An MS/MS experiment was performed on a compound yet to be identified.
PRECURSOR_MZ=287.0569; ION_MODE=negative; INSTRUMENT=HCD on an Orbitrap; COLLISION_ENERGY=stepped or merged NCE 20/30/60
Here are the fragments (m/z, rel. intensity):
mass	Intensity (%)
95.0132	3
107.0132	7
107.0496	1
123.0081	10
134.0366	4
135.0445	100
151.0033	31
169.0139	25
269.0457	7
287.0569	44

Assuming [M-H]-, subtracting the adduct gives 287.0569 + 1.0073 = 288.0642 Da for the neutral.
5 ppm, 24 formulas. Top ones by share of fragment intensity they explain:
C8H12N6O4S +0.4 ppm, 100%
C12H13FO7 -1.2 ppm, 100%
C8H9F5N4O2 -1.4 ppm, 78%
C15H12O6 +2.7 ppm, 100%
C13H14F2O3S +3.5 ppm, 100%
Tied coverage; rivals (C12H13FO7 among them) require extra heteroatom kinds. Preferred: C15H12O6, +2.7 ppm, RDBE 10.
Fragment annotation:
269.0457 C15H9O5-, loss of water (H2O)
151.0033 C7H3O4-, loss of C8H8O2
135.0445 C8H7O2-, loss of C7H4O4
123.0081 C6H3O3-, loss of C9H8O3
107.0132 C6H3O2-, loss of C9H8O4
Fragment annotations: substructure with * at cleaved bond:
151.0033 *C(=O)c1ccc(O)c(O)c1O
135.0445 *C=Cc1ccc(O)c(O)c1
123.0081 *c1ccc(O)c(O)c1O
107.0132 *c1ccc(O)c(O)c1
Hit: Okanin, C15H12O6, O=C(C=Cc1ccc(O)c(O)c1)c1ccc(O)c(O)c1O
What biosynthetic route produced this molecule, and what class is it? Shikimates and Phenylpropanoids / Flavonoids
List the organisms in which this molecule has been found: Cacia confusa, Acacia confusa, Bidens pilosa and others
